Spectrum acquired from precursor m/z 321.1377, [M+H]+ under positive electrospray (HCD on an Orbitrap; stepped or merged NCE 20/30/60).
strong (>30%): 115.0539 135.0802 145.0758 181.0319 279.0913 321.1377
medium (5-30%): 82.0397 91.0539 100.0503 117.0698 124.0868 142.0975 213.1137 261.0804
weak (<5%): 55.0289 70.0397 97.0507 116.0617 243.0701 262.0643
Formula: C15H20N4O2S
Neutral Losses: C3H6 (propene) to 279.0913
Smiles: CC(C)n1ncnc1CNS(=O)(=O)c1ccc2c(c1)CCC2
